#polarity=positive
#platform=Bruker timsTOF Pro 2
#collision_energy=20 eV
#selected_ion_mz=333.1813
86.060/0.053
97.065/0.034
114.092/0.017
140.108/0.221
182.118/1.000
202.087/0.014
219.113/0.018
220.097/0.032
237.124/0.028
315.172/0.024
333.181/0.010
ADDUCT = [M+H]+
PRECURSOR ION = C18H25N2O4+
FRAGMENTS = 220.097 C12H14NO3+, 182.118 C10H16NO2+, 140.108 C8H14NO+, 97.065 C6H9O+, 86.060 C4H8NO+
FORMULA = C18H24N2O4
GROUPS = carboxylic acid, amide, benzene ring
SMILES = Cc1ccc(C(=O)O)cc1NC(=O)CC(C)NC(=O)C1CCCC1
